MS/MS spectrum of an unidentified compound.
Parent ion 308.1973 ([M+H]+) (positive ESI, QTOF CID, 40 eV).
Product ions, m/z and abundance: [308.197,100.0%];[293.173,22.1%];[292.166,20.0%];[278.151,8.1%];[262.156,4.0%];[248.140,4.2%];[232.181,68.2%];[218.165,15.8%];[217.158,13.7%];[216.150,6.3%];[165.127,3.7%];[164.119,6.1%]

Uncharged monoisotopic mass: 307.1896
So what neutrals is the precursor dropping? CH3 (a methyl radical) to 293.173
Elemental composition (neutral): C16H25N3O3
What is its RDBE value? 6
Best-matching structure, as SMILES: COCC1(C(=O)O)CCCN(c2cc(C(C)(C)C)ncn2)C1
Structure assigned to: 1-(6-tert-butylpyrimidin-4-yl)-3-(methoxymethyl)piperidine-3-carboxylic acid
